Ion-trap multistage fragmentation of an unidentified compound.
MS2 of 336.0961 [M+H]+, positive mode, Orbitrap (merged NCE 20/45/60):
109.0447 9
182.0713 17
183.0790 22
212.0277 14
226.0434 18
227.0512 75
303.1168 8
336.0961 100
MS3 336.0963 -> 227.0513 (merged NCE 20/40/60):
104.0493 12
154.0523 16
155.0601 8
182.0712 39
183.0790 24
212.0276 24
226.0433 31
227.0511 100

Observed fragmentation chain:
C19H15FN3S+ -(C7H6F)-> C12H9N3S+
Identify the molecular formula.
C19H14FN3S
Annotation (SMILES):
c1(C#N)c(-c2cccnc2)cc(C)nc1SCc1cccc(F)c1
